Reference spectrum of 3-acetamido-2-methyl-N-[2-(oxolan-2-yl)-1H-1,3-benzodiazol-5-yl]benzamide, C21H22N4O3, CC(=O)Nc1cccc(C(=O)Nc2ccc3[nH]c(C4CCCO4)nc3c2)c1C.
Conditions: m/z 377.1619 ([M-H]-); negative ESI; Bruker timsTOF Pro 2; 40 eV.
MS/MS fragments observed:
# Product m/z,norm. int. (%),annotation
377.162,14,C21H21N4O3-
335.151,100,C19H19N4O2-
305.142,14,C18H17N4O-
228.079,36,C12H10N3O2-
202.099,5,C11H12N3O-
201.090,6,
198.067,5,C11H8N3O-
148.077,5,C9H10NO-
